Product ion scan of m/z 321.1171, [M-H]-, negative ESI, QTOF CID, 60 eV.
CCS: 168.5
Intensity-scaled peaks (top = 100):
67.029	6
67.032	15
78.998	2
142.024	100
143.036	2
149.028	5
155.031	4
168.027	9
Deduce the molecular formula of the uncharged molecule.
C15H16F2N4O2
What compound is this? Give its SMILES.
O=C(NCCCn1ccnc1)NC1COc2cc(F)cc(F)c21
